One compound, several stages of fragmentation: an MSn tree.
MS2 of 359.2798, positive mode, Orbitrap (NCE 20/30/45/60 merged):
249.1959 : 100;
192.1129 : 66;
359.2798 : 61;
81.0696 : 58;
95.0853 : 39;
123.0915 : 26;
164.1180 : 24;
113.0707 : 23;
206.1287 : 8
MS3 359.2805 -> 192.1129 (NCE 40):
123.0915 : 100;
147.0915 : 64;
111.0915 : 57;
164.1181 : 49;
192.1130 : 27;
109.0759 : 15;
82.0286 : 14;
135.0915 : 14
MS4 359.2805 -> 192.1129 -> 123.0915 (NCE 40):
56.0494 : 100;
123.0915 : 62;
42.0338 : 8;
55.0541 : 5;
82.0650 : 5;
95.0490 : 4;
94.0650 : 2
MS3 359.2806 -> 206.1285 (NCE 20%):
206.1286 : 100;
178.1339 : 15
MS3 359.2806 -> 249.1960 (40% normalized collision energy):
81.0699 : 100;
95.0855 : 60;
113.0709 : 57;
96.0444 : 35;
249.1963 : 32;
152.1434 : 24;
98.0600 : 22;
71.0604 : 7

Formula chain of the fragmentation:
C21H35N4O+ -(C11H21N)-> C10H14N3O+ -(C3H3NO)-> C7H11N2+
C21H35N4O+ -(C10H19N)-> C11H16N3O+
C21H35N4O+ -(C6H10N2)-> C15H25N2O+
Determine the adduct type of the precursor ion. [M+H]+
Molecular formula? C21H34N4O
Deduced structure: Cc1nn(C)c(C)c1C1C(NC2CCC3(CCCC3)CC2)CC(=O)N1C
